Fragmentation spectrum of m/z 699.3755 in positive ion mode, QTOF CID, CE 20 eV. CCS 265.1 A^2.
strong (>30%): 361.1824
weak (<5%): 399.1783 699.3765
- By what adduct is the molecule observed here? [2M+Na]+
- So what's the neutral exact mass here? 338.1930
- Which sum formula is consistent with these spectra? C14H25F3N4O2
